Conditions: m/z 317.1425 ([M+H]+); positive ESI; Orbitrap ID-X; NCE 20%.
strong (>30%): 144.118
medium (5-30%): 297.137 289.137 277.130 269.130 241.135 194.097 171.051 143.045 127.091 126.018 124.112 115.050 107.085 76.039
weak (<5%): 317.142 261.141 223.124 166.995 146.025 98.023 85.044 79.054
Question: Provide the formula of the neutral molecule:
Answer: C13H18F2N4O3
Question: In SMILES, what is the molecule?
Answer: CC(NC(=O)c1cn(CC(=O)O)nn1)C1CCC(F)(F)CC1
